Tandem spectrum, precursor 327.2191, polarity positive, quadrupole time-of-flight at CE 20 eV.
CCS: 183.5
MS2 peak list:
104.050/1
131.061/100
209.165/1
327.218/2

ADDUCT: [M+H]+
NEUTRAL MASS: 326.2107
CANDIDATE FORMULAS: C18H31ClN2O (-2.0 ppm), C13H28F2N4O3 (-3.4 ppm), C19H26N4O (+3.6 ppm), C19H34S2 (+5.0 ppm); 18 CHNOPSFCl formulas within 10 ppm
FORMULA: C19H26N4O
SMILES: O=C(C1CCC(NCc2cnn3ccccc23)C1)N1CCCCC1
